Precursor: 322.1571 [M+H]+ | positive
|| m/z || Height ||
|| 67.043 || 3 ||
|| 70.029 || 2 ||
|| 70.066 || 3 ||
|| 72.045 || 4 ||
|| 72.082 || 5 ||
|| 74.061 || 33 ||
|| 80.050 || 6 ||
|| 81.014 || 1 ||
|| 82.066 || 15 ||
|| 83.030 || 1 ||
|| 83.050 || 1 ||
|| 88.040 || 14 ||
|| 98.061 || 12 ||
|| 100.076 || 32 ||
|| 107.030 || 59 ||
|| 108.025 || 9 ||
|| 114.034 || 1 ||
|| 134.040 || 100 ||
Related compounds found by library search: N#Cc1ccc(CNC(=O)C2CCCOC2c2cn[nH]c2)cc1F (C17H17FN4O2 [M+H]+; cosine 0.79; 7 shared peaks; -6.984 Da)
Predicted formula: C16H20FN3O3
What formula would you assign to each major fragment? 134.040 C8H5FN+, 107.030 C7H4F+, 100.076 C5H10NO+, 98.061 C5H8NO+, 88.040 C3H6NO2+, 82.066 C5H8N+, 74.061 C3H8NO+, 72.082 C4H10N+
Which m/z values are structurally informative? 100.076 = methylene-morpholinium
Annotation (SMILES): c1(F)cc(CNC(=O)N2CCOC(COCC)C2)ccc1C#N
Name: N-[(4-cyano-3-fluorophenyl)methyl]-2-(ethoxymethyl)morpholine-4-carboxamide
Which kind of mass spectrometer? Bruker timsTOF Pro 2
Which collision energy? 60 eV
CCS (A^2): 177.0
